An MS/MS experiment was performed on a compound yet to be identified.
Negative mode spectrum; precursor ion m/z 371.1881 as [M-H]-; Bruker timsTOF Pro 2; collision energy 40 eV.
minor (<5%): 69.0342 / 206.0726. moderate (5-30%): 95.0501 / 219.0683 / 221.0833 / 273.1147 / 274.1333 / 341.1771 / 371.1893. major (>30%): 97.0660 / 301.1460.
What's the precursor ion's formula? C23H23N4O-. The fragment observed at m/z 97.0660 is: C6H9O-. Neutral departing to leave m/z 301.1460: C4H6O. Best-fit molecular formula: C23H24N4O. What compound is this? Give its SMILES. c1ccncc1-c1nc(NC2C3CCOC3C23CCCC3)c2ccccc2n1.
